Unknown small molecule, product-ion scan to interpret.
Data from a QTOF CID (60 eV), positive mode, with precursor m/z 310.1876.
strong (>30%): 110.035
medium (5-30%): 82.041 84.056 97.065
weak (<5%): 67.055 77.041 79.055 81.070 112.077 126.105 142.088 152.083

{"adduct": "[M+H]+", "neutral_mass": "309.1801", "precursor_ion": "C14H24N5O3+", "fragments": "110.035 C4H4N3O+; 97.065 C6H9O+; 84.056 C3H6N3+; 82.041 C3H4N3+", "formula": "C14H23N5O3", "rdbe": "6", "groups": "amide; urea; pyrazole", "smiles": "CCCn1nccc1NC(=O)NCC1(C(N)=O)CCOCC1"}
